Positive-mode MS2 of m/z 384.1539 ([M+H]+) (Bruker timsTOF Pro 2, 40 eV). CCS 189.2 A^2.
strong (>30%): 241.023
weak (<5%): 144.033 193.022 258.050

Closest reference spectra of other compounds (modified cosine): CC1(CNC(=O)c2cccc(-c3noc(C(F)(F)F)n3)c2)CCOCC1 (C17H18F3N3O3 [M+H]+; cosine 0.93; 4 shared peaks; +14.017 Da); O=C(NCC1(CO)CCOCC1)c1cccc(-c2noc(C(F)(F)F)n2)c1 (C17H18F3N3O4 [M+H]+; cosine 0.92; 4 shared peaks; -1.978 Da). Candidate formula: C18H20F3N3O3. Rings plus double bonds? 9. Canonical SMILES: CCC1(CNC(=O)c2cccc(-c3noc(C(F)(F)F)n3)c2)CCOCC1.
